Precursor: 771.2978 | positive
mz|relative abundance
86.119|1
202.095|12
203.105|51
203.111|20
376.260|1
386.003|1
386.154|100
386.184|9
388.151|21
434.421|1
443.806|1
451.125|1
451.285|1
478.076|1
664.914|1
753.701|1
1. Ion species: [2M+H]+
2. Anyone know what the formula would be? C20H23N3O3S
3. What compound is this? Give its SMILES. Cc1cc(C)c(S(=O)(=O)Nc2ccc3[nH]c(C4CCCO4)nc3c2)c(C)c1
4. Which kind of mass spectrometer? Bruker timsTOF Pro 2
5. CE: 60 eV
6. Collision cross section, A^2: 272.3
